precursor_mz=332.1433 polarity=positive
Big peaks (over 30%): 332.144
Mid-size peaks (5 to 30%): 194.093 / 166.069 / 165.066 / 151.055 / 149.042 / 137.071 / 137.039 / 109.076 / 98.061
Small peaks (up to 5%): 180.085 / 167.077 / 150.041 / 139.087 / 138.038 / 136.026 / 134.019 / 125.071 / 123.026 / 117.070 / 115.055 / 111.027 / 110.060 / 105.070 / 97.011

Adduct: [M+H]+
Candidate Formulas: C13H24ClF2NO4 (-0.5 ppm), C11H27Cl2N5S (-1.2 ppm), C17H21N3O2S (+1.7 ppm), C11H23F2N3O4S (-5.2 ppm), C11H24Cl2FN5O (+5.5 ppm); 53 CHNOPSFCl formulas within 10 ppm
Formula: C17H21N3O2S
Precursor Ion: C17H22N3O2S+
Groups: amide; thiophene; pyrimidine
Smiles: CCC1c2ccsc2CCN1C(=O)Cn1cnc(C)c(C)c1=O
Name: 3-(2-{4-ethyl-4H,5H,6H,7H-thieno[3,2-c]pyridin-5-yl}-2-oxoethyl)-5,6-dimethyl-3,4-dihydropyrimidin-4-one
Instrument: Bruker timsTOF Pro 2
Collision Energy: 20/40/60 eV combined
Ccs: 183.4
